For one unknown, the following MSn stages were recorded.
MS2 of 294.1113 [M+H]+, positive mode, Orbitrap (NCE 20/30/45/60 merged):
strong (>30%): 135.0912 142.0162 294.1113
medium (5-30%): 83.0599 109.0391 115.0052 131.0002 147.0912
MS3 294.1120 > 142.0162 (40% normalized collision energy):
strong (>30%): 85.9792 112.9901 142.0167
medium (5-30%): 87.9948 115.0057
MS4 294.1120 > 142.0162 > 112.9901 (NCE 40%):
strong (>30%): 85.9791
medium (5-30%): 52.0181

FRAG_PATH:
C13H17ClN5O+ -(C8H12N2O)-> C5H5ClN3+ -(CH3N)-> C4H2ClN2+
From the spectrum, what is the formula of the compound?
C13H16ClN5O
Canonical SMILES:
Cn1nccc1C1(O)CCN(c2ncncc2Cl)CC1
